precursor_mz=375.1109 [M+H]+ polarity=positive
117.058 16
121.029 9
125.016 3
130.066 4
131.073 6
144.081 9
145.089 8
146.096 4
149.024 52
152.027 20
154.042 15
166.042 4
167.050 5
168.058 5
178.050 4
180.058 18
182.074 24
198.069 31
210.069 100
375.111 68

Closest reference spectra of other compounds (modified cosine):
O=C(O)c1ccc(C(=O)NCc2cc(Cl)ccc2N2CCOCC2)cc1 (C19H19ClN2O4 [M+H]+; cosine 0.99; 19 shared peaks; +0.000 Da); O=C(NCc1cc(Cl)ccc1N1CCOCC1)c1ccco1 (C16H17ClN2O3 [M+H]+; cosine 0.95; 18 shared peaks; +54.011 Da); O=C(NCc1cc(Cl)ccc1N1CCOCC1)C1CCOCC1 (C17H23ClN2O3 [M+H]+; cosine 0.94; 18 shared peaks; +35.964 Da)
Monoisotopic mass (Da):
374.1033
Neutral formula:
C19H19ClN2O4
What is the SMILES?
O=C(O)c1cccc(C(=O)NCc2cc(Cl)ccc2N2CCOCC2)c1
Identified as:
3-({[5-chloro-2-(morpholin-4-yl)phenyl]methyl}carbamoyl)benzoic acid
MS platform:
Bruker timsTOF Pro 2
Collision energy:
stepped 20/40/60 eV
CCS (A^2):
189.8
